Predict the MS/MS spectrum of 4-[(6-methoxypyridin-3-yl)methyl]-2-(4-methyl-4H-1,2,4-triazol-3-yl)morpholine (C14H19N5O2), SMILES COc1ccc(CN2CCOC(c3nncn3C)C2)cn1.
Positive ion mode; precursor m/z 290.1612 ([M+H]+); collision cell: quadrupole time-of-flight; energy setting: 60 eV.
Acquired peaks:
94.0652 100 | 122.0604 62 | 93.0576 22 | 78.0334 17 |
77.0388 14 | 92.0498 9 | 67.0542 8 | 106.0642 7
CCS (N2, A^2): 166.8
